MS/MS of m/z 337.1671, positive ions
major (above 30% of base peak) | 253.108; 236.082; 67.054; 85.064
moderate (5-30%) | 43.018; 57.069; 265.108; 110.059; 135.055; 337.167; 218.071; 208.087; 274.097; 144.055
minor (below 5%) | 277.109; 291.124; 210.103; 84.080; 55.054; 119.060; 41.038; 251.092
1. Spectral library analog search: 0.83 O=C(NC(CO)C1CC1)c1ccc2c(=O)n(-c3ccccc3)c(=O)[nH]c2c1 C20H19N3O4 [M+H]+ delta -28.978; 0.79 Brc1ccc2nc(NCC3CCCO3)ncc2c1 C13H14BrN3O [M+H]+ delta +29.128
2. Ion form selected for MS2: [M+H]+
3. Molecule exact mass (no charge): 336.1586
4. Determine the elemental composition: C19H20N4O2
5. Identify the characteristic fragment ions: 57.069 = butyl cation
6. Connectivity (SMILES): Oc1cccc(Nc2nc(NCC3CCCO3)c3ccccc3n2)c1
7. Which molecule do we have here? GNF-Pf-2034
8. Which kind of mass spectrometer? Orbitrap ID-X
9. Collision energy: NCE 60
